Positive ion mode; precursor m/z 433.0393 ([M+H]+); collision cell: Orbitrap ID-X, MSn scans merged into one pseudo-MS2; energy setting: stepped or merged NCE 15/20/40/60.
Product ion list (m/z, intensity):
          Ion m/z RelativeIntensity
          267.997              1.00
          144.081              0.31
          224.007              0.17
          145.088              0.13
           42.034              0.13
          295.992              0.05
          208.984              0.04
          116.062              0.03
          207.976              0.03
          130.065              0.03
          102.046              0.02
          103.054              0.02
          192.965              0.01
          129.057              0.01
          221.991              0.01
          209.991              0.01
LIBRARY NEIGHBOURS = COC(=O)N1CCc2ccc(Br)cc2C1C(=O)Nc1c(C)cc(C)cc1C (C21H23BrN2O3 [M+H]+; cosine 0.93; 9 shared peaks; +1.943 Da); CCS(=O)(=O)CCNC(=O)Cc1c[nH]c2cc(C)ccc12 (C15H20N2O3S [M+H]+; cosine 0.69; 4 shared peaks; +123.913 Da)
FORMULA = C19H17BrN2O5
PRECURSOR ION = C19H18BrN2O5+
SMILES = COC(=O)N1CCc2ccc(Br)cc2C1C(=O)Nc1ccc2c(c1)OCO2
